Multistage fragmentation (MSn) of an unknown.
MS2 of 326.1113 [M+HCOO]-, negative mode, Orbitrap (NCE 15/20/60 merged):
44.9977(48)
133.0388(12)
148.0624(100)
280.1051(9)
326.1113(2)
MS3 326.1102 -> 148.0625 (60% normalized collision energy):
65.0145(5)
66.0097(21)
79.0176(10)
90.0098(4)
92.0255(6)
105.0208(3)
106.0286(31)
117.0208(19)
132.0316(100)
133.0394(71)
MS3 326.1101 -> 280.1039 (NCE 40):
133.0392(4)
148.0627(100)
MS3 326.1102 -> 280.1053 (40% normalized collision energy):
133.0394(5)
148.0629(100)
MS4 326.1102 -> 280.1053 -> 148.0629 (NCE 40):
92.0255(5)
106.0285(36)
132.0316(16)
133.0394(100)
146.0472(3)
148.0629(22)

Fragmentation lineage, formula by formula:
C12H16N5O6- -(C6H10O6)-> C6H6N5-
C12H16N5O6- -(CH2O2)-> C11H14N5O4- -(C5H8O4)-> C6H6N5-
Formula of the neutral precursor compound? C11H15N5O4
Class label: Nucleosides, nucleotides, and analogues > Purine nucleosides
Propose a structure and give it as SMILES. CNc1ncnc2c1ncn2C1OC(CO)C(O)C1O
Name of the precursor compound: N6-Methyladenosine
